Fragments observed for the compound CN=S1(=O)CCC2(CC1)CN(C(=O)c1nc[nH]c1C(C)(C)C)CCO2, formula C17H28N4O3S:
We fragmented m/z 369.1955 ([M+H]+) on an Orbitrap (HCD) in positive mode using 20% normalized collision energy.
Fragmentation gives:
[169.0969,10] / [191.1539,3] / [192.1622,2] / [219.1164,4] "C9H19N2O2S+" / [234.1963,5] "C14H24N3+" / [248.1754,5] "C14H22N3O+" / [263.1989,2] / [290.1866,21] "C16H24N3O2+" /
[338.1535,6] "C16H24N3O3S+" / [369.1952,100] "C17H29N4O3S+"
